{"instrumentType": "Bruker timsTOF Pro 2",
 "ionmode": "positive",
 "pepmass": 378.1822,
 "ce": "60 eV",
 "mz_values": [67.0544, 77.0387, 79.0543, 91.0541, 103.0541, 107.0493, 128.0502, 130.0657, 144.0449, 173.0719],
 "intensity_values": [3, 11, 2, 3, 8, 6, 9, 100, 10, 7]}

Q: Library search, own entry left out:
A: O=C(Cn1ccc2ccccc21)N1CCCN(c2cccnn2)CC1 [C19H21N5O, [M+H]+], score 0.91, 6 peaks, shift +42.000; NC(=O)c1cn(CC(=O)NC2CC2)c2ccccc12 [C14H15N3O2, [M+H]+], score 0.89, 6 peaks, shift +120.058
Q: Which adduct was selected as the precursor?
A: [M+H]+
Q: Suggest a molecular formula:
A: C22H23N3O3
Q: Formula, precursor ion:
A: C22H24N3O3+
Q: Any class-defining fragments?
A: 130.0657 = indolylmethyl (quinolinium); 77.0387 = phenyl
Q: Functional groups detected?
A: amide, benzene ring, indole
Q: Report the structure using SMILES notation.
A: NC(=O)c1cn(CC(=O)NC2CC(COc3ccccc3)C2)c2ccccc12
